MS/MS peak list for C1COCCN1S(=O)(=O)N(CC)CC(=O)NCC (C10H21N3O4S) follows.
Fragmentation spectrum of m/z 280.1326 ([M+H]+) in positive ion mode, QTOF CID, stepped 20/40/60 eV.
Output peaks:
above 30% of base peak: 88.076 [C4H10NO+],122.027 [C3H8NO2S+],165.070 [C5H13N2O2S+],193.065 [C6H13N2O3S+]. 5-30%: 79.980 [H2NO2S+],93.996 [CH4NO2S+],108.011 [C2H6NO2S+],167.066,195.061.
Collision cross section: 156.6
